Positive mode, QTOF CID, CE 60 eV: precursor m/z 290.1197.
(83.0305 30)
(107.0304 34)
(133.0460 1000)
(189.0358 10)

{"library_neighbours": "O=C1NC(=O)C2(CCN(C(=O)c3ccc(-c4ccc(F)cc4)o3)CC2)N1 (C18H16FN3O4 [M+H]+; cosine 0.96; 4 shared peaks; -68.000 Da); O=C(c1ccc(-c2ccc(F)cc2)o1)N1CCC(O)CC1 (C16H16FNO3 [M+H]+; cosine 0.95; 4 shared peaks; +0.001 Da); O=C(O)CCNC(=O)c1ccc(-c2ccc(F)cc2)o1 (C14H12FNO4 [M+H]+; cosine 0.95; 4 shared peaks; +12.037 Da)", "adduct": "[M+H]+", "candidate_formulas": "C11H19F4NOS (+0.3 ppm), C16H16FNO3 (+3.5 ppm), C13H21Cl2N3 (+4.0 ppm), C11H16F5NO2 (+8.0 ppm), C11H19N3O4S (+9.7 ppm); 29 CHNOPSFCl formulas within 10 ppm", "formula": "C16H16FNO3", "fragments": "133.0460 C9H6F+", "groups": "amide, benzene ring, morpholine, furan, aryl fluoride", "smiles": "CC1CN(C(=O)c2ccc(-c3ccc(F)cc3)o2)CCO1"}
